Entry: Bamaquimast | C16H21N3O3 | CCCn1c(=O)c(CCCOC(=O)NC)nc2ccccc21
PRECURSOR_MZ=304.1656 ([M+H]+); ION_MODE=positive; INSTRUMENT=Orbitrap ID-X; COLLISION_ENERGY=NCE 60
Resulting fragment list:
> 119.0602/14 [C7H7N2+]
> 131.0603/11 [C8H7N2+]
> 159.0553/12 [C9H7N2O+]
> 159.0917/12 [C10H11N2+]
> 169.0762/14 [C11H9N2+]
> 187.0867/100 [C11H11N2O+]
